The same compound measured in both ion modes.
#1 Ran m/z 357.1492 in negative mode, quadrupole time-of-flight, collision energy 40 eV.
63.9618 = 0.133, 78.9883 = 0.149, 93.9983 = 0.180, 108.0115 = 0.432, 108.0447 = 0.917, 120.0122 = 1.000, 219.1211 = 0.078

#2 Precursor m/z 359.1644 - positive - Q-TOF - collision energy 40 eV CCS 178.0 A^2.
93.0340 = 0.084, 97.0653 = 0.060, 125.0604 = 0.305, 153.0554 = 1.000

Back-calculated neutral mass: 358.1565 from 357.1492 as [M-H]-; 358.1571 from 359.1644 as [M+H]+.
Which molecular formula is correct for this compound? C16H26N2O5S. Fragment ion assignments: from the [M+H]+ precursor, 153.0554 C8H9O3+, 125.0604 C7H9O2+, 97.0653 C6H9O+, 93.0340 C6H5O+. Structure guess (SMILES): COC(=O)c1oc(CN2CCCCC2CCNS(C)(=O)=O)cc1C.
